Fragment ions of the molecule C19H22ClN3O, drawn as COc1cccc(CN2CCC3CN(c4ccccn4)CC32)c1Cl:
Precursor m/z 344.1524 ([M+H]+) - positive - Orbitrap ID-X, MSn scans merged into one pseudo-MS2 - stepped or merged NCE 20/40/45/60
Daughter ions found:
strong (>30%): 51.023 [C4H3+] 105.033 [C7H5O+] 155.026 [C8H8ClO+] 125.015 [C7H6Cl+] 344.152 [C19H23ClN3O+] 173.107 [C11H13N2+] 250.099 [C14H17ClNO+] 77.038 [C6H5+]
medium (5-30%): 89.038 [C7H5+] 107.060 [C6H7N2+] 96.044 78.034 [C5H4N+]
